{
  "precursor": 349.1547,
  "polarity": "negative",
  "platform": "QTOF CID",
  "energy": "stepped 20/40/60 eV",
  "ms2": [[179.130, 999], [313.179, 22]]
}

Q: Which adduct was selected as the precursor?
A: [M+Cl]-
Q: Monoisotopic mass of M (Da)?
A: 314.1855
Q: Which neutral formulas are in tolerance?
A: C16H22N6O (-0.7 ppm), C15H26F4O2 (-5.1 ppm), C10H27ClN6O3 (+6.3 ppm), C15H27ClN4O (-6.5 ppm), C20H26O3 (-9.2 ppm); 23 CHNOPSFCl formulas within 10 ppm
Q: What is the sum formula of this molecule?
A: C16H22N6O
Q: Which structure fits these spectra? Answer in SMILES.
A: C(C)N1CCN(C(=O)Nc2cnccc2C)CC1c1ncc[nH]1
